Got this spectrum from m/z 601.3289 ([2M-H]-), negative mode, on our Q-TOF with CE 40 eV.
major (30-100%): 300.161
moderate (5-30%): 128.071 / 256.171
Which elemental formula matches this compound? C18H23NO3
Elemental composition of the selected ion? C36H45N2O6-
Report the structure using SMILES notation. CC1(C(=O)O)CCN(C(=O)CC2CCc3ccccc3C2)C1
